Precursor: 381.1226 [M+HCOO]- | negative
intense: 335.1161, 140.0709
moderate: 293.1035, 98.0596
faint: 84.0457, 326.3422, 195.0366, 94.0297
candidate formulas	C17H21ClN2O3 (+1.0 ppm), C16H21N2O4P (+1.5 ppm), C12H23F3O5S (+7.6 ppm); 65 CHNOPSFCl formulas within 10 ppm
formula	C17H21ClN2O3
fragments	335.1161 C17H20ClN2O3-, 293.1035 C15H18ClN2O2-, 140.0709 C7H10NO2-
neutral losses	CH2O2 (formic acid from the adduct) to 335.1161
name	1-[3-(6-chloro-1,2,3,4-tetrahydroisoquinoline-2-carbonyl)-3-hydroxypiperidin-1-yl]ethan-1-one
smiles	CC(=O)N1CCCC(O)(C(=O)N2CCc3cc(Cl)ccc3C2)C1
instrument	Bruker timsTOF Pro 2
collision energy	stepped 20/40/60 eV
ccs	189.3
